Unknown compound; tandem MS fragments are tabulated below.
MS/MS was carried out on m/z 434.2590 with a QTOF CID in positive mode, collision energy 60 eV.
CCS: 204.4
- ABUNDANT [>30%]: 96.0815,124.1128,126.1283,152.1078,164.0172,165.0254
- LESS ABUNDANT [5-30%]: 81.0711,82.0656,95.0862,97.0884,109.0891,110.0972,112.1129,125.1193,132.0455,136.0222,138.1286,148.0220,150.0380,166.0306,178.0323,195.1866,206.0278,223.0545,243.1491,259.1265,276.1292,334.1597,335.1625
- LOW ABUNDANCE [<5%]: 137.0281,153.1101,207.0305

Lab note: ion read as [M+H]+, so M = 434.2590 - 1.0073 = 433.2517 Da.
70 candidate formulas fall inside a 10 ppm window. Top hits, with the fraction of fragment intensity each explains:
C19H36FN5O3S -1.3 ppm, 63%
C22H35N5O2S +1.3 ppm, 87%
C17H36ClN9S +3.3 ppm, 72%
On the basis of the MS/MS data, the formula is C22H35N5O2S (+1.3 ppm; 8 rings and double bonds).
Product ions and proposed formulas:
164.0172 C8H6NOS+, loss of C14H30N4O
152.1078 C9H14NO+, loss of C13H22N4OS
126.1283 C8H16N+, loss of C14H20N4O2S
124.1128 C8H14N+, loss of C14H22N4O2S
96.0815 C6H10N+, loss of C16H26N4O2S
Matched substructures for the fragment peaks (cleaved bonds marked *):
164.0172 *c1ccccc1SCC(N)=O
152.1078 *CC1(C)CCN(CC(*)=O)CC1
126.1283 *CN1CCC(C)(C*)CC1
124.1128 *CN1CCC(C)(C*)CC1
Everything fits CN1CCN(CC2(C)CCN(CC(=O)Nc3ccccc3SCC(N)=O)CC2)CC1, a C22H35N5O2S molecule.
